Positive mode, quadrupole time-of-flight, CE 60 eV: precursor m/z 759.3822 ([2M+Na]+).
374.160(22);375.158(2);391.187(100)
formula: C19H24N6O2
